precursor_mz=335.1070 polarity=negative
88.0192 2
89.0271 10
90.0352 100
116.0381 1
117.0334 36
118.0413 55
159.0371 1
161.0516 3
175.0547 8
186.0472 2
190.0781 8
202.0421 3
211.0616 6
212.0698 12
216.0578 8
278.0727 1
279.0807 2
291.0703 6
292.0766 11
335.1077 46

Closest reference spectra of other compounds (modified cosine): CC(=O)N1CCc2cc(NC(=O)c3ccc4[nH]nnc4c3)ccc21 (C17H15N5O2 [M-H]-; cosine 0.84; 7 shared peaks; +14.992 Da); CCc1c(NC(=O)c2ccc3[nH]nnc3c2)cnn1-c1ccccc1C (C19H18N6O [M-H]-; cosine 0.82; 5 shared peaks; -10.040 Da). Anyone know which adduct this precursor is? [M-H]-. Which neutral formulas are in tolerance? C15H22ClFO5 (+0.9 ppm), C17H13FN6O (+2.3 ppm), C18H22Cl2N2 (-5.1 ppm); 77 CHNOPSFCl formulas within 10 ppm. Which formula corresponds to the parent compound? C17H13FN6O. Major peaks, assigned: 216.0578 C11H7FN3O-; 190.0781 C10H9FN3-; 161.0516 C9H6FN2-; 118.0413 C6H4N3-. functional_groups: amide, benzene ring, imidazole, aryl fluoride. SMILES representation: C(=O)(Nc1c(-c2ccc(F)cc2)ncn1C)c1cccc2nn[nH]c12. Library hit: N-[4-(4-fluorophenyl)-1-methyl-1H-imidazol-5-yl]-1H-1,2,3-benzotriazole-7-carboxamide. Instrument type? Bruker timsTOF Pro 2. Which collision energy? 40 eV. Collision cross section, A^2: 178.4.
